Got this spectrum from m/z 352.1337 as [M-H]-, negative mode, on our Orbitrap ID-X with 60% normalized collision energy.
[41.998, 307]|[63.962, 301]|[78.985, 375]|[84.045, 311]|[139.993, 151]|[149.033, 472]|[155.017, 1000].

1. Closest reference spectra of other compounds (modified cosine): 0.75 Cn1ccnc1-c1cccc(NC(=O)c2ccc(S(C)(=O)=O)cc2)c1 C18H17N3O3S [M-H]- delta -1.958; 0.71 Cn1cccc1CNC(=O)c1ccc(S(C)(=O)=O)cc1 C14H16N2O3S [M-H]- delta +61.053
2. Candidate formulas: C16H23N3O4S (+0.1 ppm), C16H20F5NO2 (-1.3 ppm), C17H19N7S (-3.6 ppm), C11H18F3N7O3 (-3.8 ppm), C19H22F3NS (-4.3 ppm); 32 CHNOPSFCl formulas within 5 ppm
3. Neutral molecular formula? C16H23N3O4S
4. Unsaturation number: 7
5. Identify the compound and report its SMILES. CC(CN1CCCC1=O)NC(=O)NCc1ccc(S(C)(=O)=O)cc1
